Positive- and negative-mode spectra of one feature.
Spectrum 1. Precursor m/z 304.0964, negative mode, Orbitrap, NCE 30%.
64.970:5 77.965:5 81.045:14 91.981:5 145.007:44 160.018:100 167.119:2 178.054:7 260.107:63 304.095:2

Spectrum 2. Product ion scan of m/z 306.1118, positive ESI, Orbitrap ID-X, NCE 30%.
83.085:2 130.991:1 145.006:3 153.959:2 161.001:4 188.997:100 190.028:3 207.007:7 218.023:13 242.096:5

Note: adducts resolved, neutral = 305.1037 from 304.0964 as [M-H]-, 305.1045 from 306.1118 as [M+H]+.
1. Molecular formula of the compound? C11H19N3O5S
2. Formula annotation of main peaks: from the [M-H]- precursor, 260.107 C10H18N3O3S-, 178.054 C6H12NO3S-, 160.018 C4H6N3O2S-, 145.007 C4H5N2O2S-, 81.045 C4H5N2-
3. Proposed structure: CC(C)C(C)(O)CNS(=O)(=O)c1cnn(CC(=O)O)c1
